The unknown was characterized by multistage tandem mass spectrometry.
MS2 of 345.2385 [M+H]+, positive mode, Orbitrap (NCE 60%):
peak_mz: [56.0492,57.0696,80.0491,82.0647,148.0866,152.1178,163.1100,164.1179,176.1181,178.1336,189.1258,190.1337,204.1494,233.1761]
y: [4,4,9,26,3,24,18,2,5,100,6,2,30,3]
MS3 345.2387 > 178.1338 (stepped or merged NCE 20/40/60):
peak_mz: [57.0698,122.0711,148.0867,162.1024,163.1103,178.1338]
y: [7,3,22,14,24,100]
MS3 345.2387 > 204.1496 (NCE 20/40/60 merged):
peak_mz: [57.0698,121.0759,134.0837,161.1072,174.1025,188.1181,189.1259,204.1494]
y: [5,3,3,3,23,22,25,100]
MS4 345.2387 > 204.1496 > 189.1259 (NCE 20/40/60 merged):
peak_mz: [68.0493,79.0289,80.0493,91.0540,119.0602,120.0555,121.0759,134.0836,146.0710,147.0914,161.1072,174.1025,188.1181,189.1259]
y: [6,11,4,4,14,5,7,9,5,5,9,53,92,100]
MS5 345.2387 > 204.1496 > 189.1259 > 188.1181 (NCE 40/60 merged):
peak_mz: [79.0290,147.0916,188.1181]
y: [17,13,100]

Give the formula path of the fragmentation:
C18H29N6O+ -(C8H13N3O)-> C10H16N3+
C18H29N6O+ -(C6H11N3O)-> C12H18N3+ -(CH3)-> C11H15N3+ -(H)-> C11H14N3+
Question: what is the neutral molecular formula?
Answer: C18H28N6O
Question: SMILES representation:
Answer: CC(C)c1noc(CN2CCN(c3ccc(C(C)(C)C)nn3)CC2)n1
